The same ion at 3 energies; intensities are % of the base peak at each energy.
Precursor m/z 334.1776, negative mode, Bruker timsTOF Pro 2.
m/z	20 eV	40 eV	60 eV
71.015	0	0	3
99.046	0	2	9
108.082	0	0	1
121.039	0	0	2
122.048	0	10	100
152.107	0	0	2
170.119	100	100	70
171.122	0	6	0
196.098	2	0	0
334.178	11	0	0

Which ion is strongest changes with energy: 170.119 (C9H16NO2-) at the low end, 122.048 (C6H6N2O-) at the high end.
Q: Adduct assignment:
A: [M-H]-
Q: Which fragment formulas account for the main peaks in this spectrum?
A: 170.119 C9H16NO2-; 122.048 C6H6N2O-
Q: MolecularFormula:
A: C17H25N3O4
Q: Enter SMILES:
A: COc1ccc(NC(=O)NC(C)C2CC(C(=O)O)C2(C)C)c(C)n1
